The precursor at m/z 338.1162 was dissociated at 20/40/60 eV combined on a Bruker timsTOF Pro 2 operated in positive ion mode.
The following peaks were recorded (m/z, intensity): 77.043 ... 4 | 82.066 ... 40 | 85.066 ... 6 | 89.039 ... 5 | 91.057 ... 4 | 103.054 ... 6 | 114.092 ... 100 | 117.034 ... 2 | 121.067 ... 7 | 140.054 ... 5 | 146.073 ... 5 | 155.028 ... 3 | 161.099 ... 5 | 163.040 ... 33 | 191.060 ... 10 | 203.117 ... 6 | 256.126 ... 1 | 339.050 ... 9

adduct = [M+H-NH3]+
neutral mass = 354.1346
formula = C17H23ClN2O4
groups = amide; methoxy; benzene ring; pyrrolidine; aryl chloride
smiles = COCC1(C(N)=O)CCCN1C(=O)CCc1ccc(OC)c(Cl)c1
